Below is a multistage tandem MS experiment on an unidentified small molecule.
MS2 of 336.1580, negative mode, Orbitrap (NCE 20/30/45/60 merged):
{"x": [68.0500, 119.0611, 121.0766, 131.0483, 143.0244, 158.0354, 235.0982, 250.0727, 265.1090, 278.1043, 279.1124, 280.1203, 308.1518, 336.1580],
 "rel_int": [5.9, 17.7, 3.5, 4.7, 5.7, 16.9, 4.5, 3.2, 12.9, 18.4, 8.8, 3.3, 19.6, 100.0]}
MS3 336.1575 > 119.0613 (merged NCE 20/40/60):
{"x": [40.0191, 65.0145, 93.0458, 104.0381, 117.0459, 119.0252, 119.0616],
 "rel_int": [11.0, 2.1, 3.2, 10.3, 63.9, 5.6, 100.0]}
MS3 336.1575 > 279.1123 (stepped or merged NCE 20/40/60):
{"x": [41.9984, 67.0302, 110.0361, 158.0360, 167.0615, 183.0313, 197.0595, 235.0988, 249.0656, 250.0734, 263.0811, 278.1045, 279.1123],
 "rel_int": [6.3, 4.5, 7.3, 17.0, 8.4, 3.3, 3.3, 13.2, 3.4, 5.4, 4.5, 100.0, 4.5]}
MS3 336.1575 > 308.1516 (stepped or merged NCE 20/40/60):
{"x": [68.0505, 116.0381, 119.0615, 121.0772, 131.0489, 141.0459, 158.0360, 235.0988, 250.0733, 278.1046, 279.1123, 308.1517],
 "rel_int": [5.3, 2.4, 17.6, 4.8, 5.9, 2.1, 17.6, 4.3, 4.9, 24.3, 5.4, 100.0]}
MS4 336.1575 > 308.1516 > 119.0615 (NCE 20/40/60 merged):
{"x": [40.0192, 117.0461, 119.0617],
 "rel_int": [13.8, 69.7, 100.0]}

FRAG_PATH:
C17H18N7O- -(C10H11N5O)-> C7H7N2-
C17H18N7O- -(N2)-> C17H18N5O- -(C10H11N3O)-> C7H7N2-
{"adduct": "[M-H]-", "formula": "C17H19N7O", "smiles": "CCn1nnnc1-c1cccc(NC(=O)c2cnc3n2CCCC3)c1"}
